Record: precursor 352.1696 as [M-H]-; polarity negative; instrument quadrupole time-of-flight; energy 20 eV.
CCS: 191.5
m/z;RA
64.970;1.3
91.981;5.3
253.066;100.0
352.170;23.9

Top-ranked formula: C17H27N3O3S. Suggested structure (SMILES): c1c(C)cc(C)c(NC(=O)CNS(=O)(=O)N2CCC(C)CC2)c1C.
